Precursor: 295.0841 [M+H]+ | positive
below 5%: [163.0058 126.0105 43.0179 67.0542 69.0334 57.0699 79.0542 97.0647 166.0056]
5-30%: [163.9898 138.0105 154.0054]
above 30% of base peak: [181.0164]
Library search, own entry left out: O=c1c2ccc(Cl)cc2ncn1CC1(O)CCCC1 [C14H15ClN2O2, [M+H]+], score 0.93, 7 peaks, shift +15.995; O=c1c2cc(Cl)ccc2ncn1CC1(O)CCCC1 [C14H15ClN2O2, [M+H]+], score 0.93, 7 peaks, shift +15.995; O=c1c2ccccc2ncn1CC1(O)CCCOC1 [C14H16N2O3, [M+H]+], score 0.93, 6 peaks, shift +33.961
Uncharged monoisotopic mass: 294.0771
Assigned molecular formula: C14H15ClN2O3
Best-matching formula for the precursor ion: C14H16ClN2O3+
Peak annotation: 181.0164 C8H6ClN2O+; 163.9898 C8H3ClNO+; 163.0058 C8H4ClN2+
Predicted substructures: alcohol; benzene ring; pyrimidine; aryl chloride
Enter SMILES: n1(CC2(O)CCCOC2)cnc2cc(Cl)ccc2c1=O
Which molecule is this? 7-chloro-3-[(3-hydroxyoxan-3-yl)methyl]-3,4-dihydroquinazolin-4-one
Which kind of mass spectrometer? Orbitrap ID-X
Collision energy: 60% (normalized)
